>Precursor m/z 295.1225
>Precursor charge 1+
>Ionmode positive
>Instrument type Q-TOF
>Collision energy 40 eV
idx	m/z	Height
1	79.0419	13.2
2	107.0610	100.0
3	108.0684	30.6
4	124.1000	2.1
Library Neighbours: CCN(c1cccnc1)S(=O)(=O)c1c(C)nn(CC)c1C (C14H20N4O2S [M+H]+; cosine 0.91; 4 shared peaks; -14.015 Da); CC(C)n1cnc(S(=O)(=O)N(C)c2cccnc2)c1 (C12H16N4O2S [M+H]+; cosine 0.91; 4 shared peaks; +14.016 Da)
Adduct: [M+H]+
Neutral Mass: 294.1150
Formula: C13H18N4O2S
Smiles: CCn1nc(C)c(S(=O)(=O)N(C)c2cccnc2)c1C
